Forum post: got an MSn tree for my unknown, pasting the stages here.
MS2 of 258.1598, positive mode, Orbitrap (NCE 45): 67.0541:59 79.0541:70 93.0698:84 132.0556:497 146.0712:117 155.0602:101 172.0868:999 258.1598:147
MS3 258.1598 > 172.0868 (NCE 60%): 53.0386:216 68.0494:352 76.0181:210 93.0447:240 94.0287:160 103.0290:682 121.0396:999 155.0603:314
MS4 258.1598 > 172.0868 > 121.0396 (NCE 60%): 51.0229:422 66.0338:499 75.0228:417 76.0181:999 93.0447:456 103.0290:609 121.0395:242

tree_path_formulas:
C15H20N3O+ -(C5H10O)-> C10H10N3+
Identify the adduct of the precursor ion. [M+H]+
Molecular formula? C15H19N3O
Proposed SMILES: c1cnc(N2CCCC2C2CCCOC2)c(C#N)c1
